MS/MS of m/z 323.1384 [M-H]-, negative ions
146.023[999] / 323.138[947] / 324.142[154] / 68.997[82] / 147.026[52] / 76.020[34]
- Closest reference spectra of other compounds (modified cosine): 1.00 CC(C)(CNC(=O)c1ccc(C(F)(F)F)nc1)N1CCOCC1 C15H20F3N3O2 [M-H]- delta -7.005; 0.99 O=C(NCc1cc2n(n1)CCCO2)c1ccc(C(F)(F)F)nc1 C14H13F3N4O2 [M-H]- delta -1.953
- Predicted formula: C17H19F3N2O
- Structure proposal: O=C(NC1CC2CC1C1CCCC21)c1ccc(C(F)(F)F)nc1
- Which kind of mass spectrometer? Bruker timsTOF Pro 2
- Which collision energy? 20/40/60 eV combined
- Collision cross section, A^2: 177.4
